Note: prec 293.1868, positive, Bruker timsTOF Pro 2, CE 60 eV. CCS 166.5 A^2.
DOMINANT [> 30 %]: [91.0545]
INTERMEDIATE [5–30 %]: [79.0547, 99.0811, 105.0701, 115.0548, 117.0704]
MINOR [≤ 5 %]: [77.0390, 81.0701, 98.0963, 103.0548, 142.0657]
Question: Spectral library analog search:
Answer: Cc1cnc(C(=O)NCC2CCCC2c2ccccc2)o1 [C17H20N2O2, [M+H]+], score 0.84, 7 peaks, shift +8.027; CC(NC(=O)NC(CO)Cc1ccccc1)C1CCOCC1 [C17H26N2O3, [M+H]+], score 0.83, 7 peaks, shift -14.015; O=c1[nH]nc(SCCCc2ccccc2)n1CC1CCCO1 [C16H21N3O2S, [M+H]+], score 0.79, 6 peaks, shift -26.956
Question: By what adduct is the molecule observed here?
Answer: [M+H]+
Question: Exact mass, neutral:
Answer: 292.1787
Question: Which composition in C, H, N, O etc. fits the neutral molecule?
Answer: C16H24N2O3
Question: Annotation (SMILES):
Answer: CC(NC(=O)NC(CO)Cc1ccccc1)C1CCCO1
